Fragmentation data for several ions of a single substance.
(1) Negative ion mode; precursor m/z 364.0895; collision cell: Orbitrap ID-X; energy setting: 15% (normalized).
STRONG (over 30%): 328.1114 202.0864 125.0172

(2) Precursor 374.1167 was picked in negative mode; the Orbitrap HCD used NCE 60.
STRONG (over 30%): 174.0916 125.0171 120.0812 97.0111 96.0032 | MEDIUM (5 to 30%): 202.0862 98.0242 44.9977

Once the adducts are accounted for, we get 329.1201 from 364.0895 as [M+Cl]-; 329.1185 from 374.1167 as [M+HCOO]-.
- Best-fit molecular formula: C17H19N3O2S
- Can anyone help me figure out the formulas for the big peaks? from the [M+Cl]- precursor, 328.1114 C17H18N3O2S-, 202.0864 C12H12NO2-
- SMILES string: Cc1ccc(NC(=O)CCC(=O)NN=Cc2cccs2)cc1C
